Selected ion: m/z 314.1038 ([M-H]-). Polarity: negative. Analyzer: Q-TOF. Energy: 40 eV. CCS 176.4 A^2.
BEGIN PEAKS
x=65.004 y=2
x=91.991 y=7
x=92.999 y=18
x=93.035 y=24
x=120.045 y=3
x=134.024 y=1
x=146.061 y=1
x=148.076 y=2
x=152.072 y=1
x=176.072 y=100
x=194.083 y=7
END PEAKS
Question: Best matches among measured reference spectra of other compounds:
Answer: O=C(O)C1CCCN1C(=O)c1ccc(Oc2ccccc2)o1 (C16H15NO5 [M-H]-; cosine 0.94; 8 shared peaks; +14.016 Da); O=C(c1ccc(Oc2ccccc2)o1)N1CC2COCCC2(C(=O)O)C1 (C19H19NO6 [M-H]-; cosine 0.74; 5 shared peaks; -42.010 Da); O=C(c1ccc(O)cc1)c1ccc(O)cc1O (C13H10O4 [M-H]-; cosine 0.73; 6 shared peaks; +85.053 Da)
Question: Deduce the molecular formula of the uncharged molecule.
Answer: C17H17NO5
Question: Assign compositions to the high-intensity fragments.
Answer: 176.072 C10H10NO2-, 93.035 C6H5O-, 92.999 C5HO2-
Question: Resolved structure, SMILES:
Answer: O=C(O)C1CCCCN1C(=O)c1ccc(Oc2ccccc2)o1
Question: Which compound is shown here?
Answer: 1-(5-phenoxyfuran-2-carbonyl)piperidine-2-carboxylic acid
